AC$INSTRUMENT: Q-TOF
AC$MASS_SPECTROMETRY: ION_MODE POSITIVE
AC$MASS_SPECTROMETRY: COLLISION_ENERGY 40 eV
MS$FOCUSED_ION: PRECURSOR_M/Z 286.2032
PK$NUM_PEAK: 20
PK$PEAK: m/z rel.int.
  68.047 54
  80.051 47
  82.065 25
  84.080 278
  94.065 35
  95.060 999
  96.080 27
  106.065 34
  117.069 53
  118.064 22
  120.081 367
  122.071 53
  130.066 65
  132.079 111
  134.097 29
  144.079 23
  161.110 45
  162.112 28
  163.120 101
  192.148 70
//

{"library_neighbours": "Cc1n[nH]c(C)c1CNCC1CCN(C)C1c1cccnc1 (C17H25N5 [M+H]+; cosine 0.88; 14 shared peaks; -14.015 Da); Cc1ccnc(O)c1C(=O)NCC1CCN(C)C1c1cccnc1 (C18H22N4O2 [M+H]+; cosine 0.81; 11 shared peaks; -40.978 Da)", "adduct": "[M+H]+", "candidate_formulas": "C13H24FN5O (-2.0 ppm), C16H23N5 (+2.0 ppm), C15H28ClN3 (-4.4 ppm), C15H27NO4 (+6.7 ppm), C13H27N5S (-9.8 ppm); 6 CHNOPSFCl formulas within 10 ppm", "formula": "C16H23N5", "smiles": "Cc1n[nH]cc1CNCC1CCN(C)C1c1cccnc1", "name": "[(3-methyl-1H-pyrazol-4-yl)methyl]({[(2R,3S)-1-methyl-2-(pyridin-3-yl)pyrrolidin-3-yl]methyl})amine"}
